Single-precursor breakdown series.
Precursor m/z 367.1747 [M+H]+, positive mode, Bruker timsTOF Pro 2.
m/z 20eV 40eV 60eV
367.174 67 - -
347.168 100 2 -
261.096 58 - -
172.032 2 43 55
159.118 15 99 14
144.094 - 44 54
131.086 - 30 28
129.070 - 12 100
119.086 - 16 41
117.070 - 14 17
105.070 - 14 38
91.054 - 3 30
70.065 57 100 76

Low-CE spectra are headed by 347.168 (C18H21F2N4O+); high-CE spectra are headed by 129.070 (C10H9+).
Q: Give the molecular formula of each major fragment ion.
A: 347.168 C18H21F2N4O+; 261.096 C10H12F3N4O+; 172.032 C6H4F2N3O+; 131.086 C10H11+; 129.070 C10H9+; 119.086 C9H11+; 117.070 C9H9+; 105.070 C8H9+
Q: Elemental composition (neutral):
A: C18H21F3N4O
Q: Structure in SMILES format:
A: N(C(=O)N1CCCC1c1cccc(C)c1C)c1cn(C)nc1C(F)(F)F
